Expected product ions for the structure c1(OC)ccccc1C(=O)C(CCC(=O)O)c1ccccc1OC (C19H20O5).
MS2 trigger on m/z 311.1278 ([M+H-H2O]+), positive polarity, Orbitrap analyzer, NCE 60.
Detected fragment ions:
[135.044,100.0] (C8H7O2+) | [91.054,65.2] (C7H7+) | [107.049,27.8] (C7H7O+) | [147.080,23.5] (C10H11O+) | [95.049,20.7] (C6H7O+) | [79.054,14.5] (C6H7+) | [235.075,13.9] (C16H11O2+) | [250.098,13.5] (C17H14O2+).
